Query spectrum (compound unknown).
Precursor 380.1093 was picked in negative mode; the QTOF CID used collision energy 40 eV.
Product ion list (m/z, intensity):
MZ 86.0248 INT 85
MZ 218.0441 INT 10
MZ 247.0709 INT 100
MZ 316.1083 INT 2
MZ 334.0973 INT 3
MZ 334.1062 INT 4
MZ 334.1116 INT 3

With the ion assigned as [M+HCOO]-, the free molecule has mass 380.1093 - 44.9982 = 335.1111.
Elemental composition C16H18FN3O2S (+2.2 ppm, RDBE 9), picked from 68 formulas within 10 ppm.
How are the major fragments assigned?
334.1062 C16H17FN3O2S-, loss of formic acid from the adduct (CH2O2)
247.0709 C13H12FN2S-, loss of C4H7NO4
218.0441 C12H9FNS-, loss of C5H10N2O4
86.0248 C3H4NO2-, loss of C14H15FN2O2S
Annotation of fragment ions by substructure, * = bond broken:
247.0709 *NC1CCCc2nc(-c3ccc(F)cc3)sc21
218.0441 *CCCc1nc(-c2ccc(F)cc2)sc1*
86.0248 *C(=O)NCCO
Confirmed: O=C(NCCO)NC1CCCc2nc(-c3ccc(F)cc3)sc21 (C16H18FN3O2S).
